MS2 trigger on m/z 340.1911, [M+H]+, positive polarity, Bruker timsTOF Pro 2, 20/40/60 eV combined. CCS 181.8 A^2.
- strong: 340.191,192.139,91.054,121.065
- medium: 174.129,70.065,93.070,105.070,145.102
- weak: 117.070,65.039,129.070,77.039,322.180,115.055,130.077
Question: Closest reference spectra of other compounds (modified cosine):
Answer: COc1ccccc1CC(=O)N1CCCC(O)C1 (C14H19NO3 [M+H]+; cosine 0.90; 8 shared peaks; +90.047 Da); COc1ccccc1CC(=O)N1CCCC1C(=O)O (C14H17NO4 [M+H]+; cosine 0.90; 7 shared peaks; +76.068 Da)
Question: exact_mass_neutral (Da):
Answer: 339.1834
Question: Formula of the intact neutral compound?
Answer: C21H25NO3
Question: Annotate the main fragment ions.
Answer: 192.139 C12H18NO+, 174.129 C12H16N+, 121.065 C8H9O+, 91.054 C7H7+, 70.065 C4H8N+
Question: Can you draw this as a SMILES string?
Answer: C1C(CO)C(c2ccccc2)CCN1C(=O)Cc1ccccc1OC
Question: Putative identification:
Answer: 1-[(3R,4R)-3-(hydroxymethyl)-4-phenylpiperidin-1-yl]-2-(2-methoxyphenyl)ethan-1-one
